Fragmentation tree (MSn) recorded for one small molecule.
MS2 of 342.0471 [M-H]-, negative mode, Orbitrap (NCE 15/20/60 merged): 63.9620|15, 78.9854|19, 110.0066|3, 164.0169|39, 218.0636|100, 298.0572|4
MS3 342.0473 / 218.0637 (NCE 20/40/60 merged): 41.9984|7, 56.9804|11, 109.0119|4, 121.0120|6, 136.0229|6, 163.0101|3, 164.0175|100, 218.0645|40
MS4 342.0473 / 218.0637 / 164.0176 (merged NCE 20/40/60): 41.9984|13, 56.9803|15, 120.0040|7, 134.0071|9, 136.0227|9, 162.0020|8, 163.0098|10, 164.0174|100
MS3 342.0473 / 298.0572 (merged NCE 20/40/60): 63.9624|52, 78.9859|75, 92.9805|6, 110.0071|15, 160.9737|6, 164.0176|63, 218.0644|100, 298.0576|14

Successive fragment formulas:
C14H16NO5S2-, minus C2H4O4S gives C12H12NOS-, minus C4H6 gives C8H6NOS-
C14H16NO5S2-, minus CO2 gives C13H16NO3S2-
Formula: C14H17NO5S2
Smiles: c1(CNC(=O)C2(C(=O)O)CC=CCC2)ccc(S(C)(=O)=O)s1
